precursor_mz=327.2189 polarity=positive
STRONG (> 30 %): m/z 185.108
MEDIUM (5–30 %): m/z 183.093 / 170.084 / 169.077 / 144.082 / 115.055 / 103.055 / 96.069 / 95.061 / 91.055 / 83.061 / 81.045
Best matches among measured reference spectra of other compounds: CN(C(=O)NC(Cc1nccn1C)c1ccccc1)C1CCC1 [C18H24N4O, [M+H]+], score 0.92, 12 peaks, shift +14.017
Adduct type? [M+H]+
Exact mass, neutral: 326.2107
Give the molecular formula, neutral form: C19H26N4O
Looking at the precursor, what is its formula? C19H27N4O+
Exercise: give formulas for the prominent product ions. 185.108 C12H13N2+, 183.093 C12H11N2+, 169.077 C11H9N2+
Neutral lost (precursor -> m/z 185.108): C7H14N2O
Tentative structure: CN(CC1CCC1)C(=O)NC(Cc1nccn1C)c1ccccc1
Instrument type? Bruker timsTOF Pro 2
CE: 60 eV
Collision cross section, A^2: 183.6
